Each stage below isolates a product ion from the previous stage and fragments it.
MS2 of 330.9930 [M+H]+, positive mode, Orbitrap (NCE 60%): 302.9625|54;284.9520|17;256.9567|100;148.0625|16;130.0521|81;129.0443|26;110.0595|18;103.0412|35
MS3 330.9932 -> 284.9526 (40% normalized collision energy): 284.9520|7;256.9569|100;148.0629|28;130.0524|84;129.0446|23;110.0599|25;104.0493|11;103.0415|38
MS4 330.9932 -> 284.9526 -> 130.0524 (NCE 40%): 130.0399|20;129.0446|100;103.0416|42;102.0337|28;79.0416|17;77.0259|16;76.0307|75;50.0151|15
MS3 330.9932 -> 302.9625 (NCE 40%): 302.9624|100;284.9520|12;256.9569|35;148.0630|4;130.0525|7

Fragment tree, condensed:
C11H12IN2O2+ -(C2H6O)-> C9H6IN2O+ -(CIO)-> C8H6N2+
C11H12IN2O2+ -(C2H4)-> C9H8IN2O2+
formula	C11H11IN2O2
smiles	CCOC(=O)c1nc2ccc(C)cn2c1I
